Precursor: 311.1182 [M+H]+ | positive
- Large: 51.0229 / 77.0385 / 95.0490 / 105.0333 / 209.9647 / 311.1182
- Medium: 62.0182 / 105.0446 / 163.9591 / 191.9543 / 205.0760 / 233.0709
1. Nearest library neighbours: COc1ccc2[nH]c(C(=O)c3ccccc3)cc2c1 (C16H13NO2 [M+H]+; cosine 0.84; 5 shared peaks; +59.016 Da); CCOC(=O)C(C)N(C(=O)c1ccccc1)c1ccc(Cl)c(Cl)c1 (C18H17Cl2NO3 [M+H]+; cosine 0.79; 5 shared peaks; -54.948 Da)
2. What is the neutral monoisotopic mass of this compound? 310.1106
3. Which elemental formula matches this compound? C21H14N2O
4. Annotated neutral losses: C6H6 (benzene) to 233.0709
5. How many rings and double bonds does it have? 16
6. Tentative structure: Cc1c(C#N)c2c3ccccc3ccn2c1C(=O)c1ccccc1
7. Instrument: Orbitrap ID-X, MSn scans merged into one pseudo-MS2
8. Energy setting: NCE 20/40/45/60 merged
